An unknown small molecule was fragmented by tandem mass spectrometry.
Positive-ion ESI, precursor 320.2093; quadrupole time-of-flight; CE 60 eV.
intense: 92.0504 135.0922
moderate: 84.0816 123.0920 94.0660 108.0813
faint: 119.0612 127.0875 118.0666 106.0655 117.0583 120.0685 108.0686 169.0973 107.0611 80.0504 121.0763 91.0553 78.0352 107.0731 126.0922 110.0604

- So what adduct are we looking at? [M+H]+
- Provide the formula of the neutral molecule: C16H25N5O2
- Which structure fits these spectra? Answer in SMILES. CC(=O)NC1CCCN(C(=O)NCc2cccnc2N(C)C)C1
